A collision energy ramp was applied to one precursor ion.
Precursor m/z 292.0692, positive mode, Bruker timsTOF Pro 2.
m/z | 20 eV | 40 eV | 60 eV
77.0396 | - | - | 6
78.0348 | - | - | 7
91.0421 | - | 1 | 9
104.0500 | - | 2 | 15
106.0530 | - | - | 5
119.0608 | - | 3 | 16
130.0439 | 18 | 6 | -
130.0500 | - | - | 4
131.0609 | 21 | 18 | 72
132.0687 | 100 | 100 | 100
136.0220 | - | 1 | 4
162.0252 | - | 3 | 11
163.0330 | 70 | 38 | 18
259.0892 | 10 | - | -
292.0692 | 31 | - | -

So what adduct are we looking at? [M+H]+
What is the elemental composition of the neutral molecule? C12H13N5S2
Tentative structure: CN(C)c1nnc(SCc2cccc3nccn23)s1
Common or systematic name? 5-[({imidazo[1,2-a]pyridin-5-yl}methyl)sulfanyl]-N,N-dimethyl-1,3,4-thiadiazol-2-amine
